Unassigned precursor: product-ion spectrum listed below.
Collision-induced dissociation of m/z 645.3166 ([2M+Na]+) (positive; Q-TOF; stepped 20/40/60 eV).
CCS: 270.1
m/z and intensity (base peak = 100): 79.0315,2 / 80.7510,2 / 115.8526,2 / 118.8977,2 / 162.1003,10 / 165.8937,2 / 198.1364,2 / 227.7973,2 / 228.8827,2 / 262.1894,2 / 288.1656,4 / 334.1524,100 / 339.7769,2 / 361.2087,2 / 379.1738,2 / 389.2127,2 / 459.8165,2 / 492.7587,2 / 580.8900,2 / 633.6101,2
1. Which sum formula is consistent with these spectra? C18H21N3O2
2. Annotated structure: Cc1ccccc1CCNC(=O)Cn1nc(C2CC2)ccc1=O
3. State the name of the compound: 2-(3-cyclopropyl-6-oxo-1,6-dihydropyridazin-1-yl)-N-[2-(2-methylphenyl)ethyl]acetamide
